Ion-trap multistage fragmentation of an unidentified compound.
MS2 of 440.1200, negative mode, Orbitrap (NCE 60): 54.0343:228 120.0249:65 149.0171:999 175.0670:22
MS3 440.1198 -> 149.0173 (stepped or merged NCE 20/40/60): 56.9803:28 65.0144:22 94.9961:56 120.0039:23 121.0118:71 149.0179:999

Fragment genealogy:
C21H19FN5O3S- -(C14H14FN3O3)-> C7H5N2S-
Q: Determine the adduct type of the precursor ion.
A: [M+HCOO]-
Q: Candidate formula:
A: C20H18FN5OS
Q: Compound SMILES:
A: Cn1nc(-c2ccc(F)cc2)cc1C(=O)NCCn1ccc(-c2ccsc2)n1
